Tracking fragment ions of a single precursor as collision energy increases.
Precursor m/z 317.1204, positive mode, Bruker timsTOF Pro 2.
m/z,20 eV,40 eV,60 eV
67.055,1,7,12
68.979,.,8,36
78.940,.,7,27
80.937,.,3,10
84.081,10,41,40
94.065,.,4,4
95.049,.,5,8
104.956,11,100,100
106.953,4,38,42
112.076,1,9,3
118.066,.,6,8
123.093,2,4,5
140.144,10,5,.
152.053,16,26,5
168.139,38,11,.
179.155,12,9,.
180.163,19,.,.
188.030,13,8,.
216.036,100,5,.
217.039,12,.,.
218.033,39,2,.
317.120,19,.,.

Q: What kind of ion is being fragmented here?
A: [M+H]+
Q: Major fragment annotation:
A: 216.036 C8H11ClN3S+; 180.163 C11H20N2+; 179.155 C11H19N2+; 168.139 C10H18NO+; 84.081 C5H10N+; 67.055 C5H7+
Q: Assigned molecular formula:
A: C13H21ClN4OS
Q: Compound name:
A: 1-{[(5-chloro-1,2,3-thiadiazol-4-yl)methyl]amino}-N-(2-methylpropyl)cyclopentane-1-carboxamide
Q: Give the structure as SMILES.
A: CC(C)CNC(=O)C1(NCc2nnsc2Cl)CCCC1
